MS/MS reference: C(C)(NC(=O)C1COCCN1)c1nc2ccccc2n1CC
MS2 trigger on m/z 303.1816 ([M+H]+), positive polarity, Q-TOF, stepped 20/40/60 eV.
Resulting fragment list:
(173.108, 100)
(303.182, 78)
(145.076, 44)
(190.134, 26)
(86.061, 20)
(92.050, 10)
(144.102, 8)
(158.084, 8)
(147.092, 6)
(119.061, 5)
(132.069, 3)
(157.076, 3)
CCS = 171.2
